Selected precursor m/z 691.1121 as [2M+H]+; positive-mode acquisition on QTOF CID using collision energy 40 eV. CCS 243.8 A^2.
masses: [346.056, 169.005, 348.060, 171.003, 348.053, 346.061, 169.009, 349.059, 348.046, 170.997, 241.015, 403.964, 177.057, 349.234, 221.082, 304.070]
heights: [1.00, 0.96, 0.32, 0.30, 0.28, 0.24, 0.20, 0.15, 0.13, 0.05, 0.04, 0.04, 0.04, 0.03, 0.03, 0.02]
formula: C16H12ClN3O4
fragments: 169.005 C8H6ClO2+
smiles: COc1ccc(Cl)cc1C(=O)Nc1cccc(-c2noc(=O)[nH]2)c1
